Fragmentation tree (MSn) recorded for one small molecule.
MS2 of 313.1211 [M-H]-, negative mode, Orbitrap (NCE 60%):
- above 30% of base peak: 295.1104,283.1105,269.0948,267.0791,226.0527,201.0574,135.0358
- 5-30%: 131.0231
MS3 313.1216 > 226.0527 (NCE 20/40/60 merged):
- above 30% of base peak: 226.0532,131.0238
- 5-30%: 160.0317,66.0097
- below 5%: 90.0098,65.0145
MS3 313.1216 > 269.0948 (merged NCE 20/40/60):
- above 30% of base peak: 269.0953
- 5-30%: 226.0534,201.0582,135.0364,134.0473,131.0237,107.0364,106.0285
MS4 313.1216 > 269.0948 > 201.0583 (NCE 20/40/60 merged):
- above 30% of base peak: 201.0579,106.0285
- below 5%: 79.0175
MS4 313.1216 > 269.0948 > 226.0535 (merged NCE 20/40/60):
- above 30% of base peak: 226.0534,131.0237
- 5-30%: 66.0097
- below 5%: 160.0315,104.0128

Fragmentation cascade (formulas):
C15H14FN6O- -(C4H9NO)-> C11H5FN5-
C15H14FN6O- -(C2H4O)-> C13H10FN6- -(C2H5N)-> C11H5FN5-
formula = C15H15FN6O
smiles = Fc1ccc(Nc2nc(N3CCOCC3)c3[nH]cnc3n2)cc1
